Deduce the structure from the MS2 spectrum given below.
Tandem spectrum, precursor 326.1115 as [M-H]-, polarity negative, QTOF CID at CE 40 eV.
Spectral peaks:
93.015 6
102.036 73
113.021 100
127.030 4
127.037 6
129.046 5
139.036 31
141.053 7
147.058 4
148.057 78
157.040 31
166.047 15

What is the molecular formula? C18H15F2N3O. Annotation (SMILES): c1(F)ccc(F)c2c1CN(C(=O)NCc1cccc(C#N)c1)CC2.
